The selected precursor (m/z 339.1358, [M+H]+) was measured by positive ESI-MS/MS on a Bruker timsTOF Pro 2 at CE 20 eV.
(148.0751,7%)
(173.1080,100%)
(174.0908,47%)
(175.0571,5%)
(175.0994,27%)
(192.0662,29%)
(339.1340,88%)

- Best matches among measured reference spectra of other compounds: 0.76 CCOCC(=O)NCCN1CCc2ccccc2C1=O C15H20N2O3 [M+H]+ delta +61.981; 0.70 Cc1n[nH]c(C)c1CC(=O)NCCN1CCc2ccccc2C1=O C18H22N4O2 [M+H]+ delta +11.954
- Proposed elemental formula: C16H22N2O4S
- Report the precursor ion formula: C16H23N2O4S+
- Structure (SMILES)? CCOC(=O)N1CCN(S(=O)(=O)c2ccc3c(c2)CCC3)CC1
